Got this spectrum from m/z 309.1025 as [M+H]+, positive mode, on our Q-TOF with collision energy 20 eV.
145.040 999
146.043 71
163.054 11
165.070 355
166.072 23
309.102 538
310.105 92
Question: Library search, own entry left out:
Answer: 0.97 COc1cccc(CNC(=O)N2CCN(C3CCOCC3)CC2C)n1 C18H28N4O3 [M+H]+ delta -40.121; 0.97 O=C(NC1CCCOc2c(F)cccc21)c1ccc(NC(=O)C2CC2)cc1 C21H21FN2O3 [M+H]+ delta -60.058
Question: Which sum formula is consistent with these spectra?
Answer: C13H16N4O3S
Question: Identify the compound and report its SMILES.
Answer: C(=O)(c1n[nH]c2ccccc12)N1CCN(S(C)(=O)=O)CC1
